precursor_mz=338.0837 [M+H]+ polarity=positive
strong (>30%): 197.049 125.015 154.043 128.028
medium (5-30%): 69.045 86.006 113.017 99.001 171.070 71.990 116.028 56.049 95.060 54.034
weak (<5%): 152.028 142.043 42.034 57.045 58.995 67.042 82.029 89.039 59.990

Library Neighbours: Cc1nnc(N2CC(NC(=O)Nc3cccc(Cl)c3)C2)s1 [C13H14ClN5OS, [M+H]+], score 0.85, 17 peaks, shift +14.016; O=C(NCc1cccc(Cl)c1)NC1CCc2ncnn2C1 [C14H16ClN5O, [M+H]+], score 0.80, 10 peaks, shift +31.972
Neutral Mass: 337.0764
Formula: C14H16ClN5OS
Diagnostic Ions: 125.015 = chlorobenzyl
Smiles: Cc1nnc(N2CC(NC(=O)NCc3ccc(Cl)cc3)C2)s1
Name: 1-[(4-Chlorophenyl)methyl]-3-[1-(5-methyl-1,3,4-thiadiazol-2-yl)azetidin-3-yl]urea
Instrument: Orbitrap ID-X
Collision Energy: NCE 60
